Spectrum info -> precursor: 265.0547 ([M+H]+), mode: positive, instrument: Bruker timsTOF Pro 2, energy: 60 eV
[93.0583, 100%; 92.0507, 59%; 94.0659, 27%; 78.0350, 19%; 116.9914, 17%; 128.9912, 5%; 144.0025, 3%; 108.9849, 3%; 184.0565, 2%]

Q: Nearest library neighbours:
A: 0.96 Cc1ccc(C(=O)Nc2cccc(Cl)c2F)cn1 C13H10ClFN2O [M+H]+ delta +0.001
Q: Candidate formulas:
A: C13H10ClFN2O (+3.2 ppm), C12H10FN2O2P (+3.9 ppm), C16H9ClN2 (+7.6 ppm), C11H14F2OS2 (+7.6 ppm), C6H4F4N8 (-7.9 ppm); 35 CHNOPSFCl formulas within 10 ppm
Q: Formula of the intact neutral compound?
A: C13H10ClFN2O
Q: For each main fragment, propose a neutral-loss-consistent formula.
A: 128.9912 C6H3ClF+
Q: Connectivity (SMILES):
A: c1nc(C)ccc1C(=O)Nc1cc(Cl)ccc1F
